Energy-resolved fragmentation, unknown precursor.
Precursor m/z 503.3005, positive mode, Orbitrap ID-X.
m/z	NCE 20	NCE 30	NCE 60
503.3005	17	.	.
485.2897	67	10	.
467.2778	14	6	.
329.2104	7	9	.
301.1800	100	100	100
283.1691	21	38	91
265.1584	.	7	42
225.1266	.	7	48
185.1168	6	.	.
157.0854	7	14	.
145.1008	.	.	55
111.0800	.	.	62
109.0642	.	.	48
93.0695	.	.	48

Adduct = [M+H-H2O]+
Formula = C29H44O8
Smiles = CC1OC(=O)C(C)C1CC(O)C(C)(O)C1CCC2(O)C3=CC(=O)C4CC(O)C(O)CC4(C)C3CCC12C
Name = Cyasterone
Reported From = Ajuga reptans, Ajuga turkestanica, Cyathula officinalis and others
